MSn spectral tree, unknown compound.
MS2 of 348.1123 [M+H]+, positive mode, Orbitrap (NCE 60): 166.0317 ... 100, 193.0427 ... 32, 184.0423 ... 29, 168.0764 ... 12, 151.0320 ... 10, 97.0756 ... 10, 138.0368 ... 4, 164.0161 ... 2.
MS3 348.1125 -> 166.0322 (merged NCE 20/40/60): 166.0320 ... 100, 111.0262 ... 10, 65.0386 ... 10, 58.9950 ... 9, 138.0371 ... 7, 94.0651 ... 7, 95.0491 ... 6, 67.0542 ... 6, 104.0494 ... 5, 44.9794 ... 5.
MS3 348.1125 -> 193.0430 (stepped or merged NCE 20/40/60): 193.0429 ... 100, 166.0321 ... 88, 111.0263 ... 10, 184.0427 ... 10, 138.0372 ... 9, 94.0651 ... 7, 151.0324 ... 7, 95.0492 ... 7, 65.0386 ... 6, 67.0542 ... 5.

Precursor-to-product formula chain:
C15H18N5O3S+ -(C6H9N3O2)-> C9H9N2OS+
{"formula": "C15H17N5O3S", "smiles": "Cc1sc2nc(CN3CCN4C(=O)NC(=O)C4C3)[nH]c(=O)c2c1C"}
